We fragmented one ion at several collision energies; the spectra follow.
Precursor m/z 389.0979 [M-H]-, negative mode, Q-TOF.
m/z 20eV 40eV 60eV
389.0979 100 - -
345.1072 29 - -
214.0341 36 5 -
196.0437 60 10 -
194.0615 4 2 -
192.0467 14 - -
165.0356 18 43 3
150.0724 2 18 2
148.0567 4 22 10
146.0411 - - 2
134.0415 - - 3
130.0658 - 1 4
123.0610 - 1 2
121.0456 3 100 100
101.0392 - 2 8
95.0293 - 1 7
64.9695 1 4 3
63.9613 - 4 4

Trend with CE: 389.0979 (C19H18FN2O4S-) dominant early, 121.0456 (C8H6F-) dominant late.
fragments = 345.1072 C18H18FN2O2S-; 214.0341 C9H9FNO2S-; 196.0437 C9H10NO2S-; 192.0467 C10H7FNO2-; 165.0356 C9H6FO2-; 150.0724 C9H9FN-; 148.0567 C9H7FN-; 121.0456 C8H6F-
formula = C19H19FN2O4S
smiles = O=C(O)c1cc(F)cc2c1CN(S(=O)(=O)N1CCc3ccccc3C1)CC2
